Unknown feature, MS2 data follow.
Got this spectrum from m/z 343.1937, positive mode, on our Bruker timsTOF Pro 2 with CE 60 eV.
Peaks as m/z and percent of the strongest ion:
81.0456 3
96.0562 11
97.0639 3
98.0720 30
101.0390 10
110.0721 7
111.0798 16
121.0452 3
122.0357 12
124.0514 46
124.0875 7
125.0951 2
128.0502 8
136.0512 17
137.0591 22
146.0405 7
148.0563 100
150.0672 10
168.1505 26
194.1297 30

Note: [M+H]+ assumed; M = 343.1937 - 1.0073 = 342.1864 Da.
41 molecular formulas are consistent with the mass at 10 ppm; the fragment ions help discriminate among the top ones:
C16H24F2N4O2 -0.9 ppm, 96%
C19H23FN4O +2.4 ppm, 100%
C11H22N10O3 -3.5 ppm, 68%
C16H27FN4OS -7.4 ppm, 96%
C14H26N6O2S +7.7 ppm, 97%
Candidates C19H23FN4O and C14H26N6O2S share identical fragment coverage; final call C19H23FN4O (+2.4 ppm, RDBE 10).
The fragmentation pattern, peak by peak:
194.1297 C10H16N3O+, loss of C9H8FN
168.1505 C9H18N3+, loss of C10H6FNO
148.0563 C9H7FN+, loss of C10H17N3O
137.0591 C6H7N3O+, loss of C13H17FN
136.0512 C6H6N3O+, loss of C13H18FN
124.0514 C5H6N3O+, loss of C14H18FN
98.0720 C4H8N3+, loss of C15H16FNO
Observed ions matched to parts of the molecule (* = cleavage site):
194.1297 *C(=O)Nc1cc(CCC(C)C)nn1C
168.1505 *Nc1cc(CCC(C)C)nn1C
148.0563 *Cc1c[nH]c2ccc(F)cc12
124.0514 *C(=O)Nc1cc(*)nn1C
Taken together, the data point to CC(C)CCc1cc(NC(=O)Cc2c[nH]c3ccc(F)cc23)n(C)n1 (C19H23FN4O).
